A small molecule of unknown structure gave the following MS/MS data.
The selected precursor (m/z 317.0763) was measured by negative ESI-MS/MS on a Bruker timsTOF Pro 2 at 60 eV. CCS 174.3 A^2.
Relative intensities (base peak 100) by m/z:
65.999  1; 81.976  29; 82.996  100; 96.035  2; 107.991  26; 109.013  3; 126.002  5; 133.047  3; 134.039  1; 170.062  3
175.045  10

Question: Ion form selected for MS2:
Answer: [M-H]-
Question: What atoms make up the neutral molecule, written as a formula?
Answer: C16H15FN2O2S
Question: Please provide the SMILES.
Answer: CN1C(=O)CC(NC(=O)c2ccsc2)C1c1ccc(F)cc1
